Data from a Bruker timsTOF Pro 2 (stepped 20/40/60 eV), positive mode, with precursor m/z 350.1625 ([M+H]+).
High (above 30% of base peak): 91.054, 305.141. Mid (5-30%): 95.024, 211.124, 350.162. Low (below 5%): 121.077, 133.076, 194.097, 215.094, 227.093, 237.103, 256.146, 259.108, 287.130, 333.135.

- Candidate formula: C19H19N5O2
- Proposed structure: NC(=O)CN(Cc1ccccc1)c1cccc(NC(=O)c2cc[nH]n2)c1
